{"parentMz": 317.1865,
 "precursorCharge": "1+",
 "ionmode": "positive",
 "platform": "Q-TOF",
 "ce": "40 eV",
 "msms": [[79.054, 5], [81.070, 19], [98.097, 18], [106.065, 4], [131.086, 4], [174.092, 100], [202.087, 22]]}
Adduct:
[M+H]+
Best-fit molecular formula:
C18H24N2O3
Which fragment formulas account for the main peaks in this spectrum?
202.087 C12H12NO2+; 174.092 C11H12NO+; 81.070 C6H9+
What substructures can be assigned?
amide, lactam, alcohol, benzene ring
Please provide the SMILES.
O=C(Cc1ccc(N2CCCC2=O)cc1)NC1CCC(O)CC1
Best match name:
N-(4-hydroxycyclohexyl)-2-[4-(2-oxopyrrolidin-1-yl)phenyl]acetamide
